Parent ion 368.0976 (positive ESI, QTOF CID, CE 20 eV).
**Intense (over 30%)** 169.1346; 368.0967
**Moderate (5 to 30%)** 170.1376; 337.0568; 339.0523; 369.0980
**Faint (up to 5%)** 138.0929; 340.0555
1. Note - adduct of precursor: [M+H]+
2. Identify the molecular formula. C16H22BrN3O2
3. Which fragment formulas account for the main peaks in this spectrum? 337.0568 C15H18BrN2O2+; 169.1346 C9H17N2O+
4. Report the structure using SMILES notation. CNC(=O)C1CCN(C(C)C(=O)Nc2cccc(Br)c2)CC1
